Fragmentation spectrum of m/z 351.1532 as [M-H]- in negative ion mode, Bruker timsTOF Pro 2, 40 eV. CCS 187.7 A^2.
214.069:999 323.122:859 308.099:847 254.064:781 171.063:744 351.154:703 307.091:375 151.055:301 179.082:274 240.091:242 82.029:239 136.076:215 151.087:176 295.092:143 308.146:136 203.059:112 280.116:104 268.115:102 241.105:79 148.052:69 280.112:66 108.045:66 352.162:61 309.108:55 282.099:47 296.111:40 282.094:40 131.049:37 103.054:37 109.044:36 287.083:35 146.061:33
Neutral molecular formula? C18H22F2N2O3
Any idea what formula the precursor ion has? C18H21F2N2O3-
Which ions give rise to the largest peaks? 323.122 C16H17F2N2O3-; 308.099 C15H14F2N2O3-; 214.069 C10H10F2NO2-
What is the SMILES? C1(=O)CCC(NC(=O)c2cc(C)c(OC(F)F)c(C)c2)C2(CCC2)N1
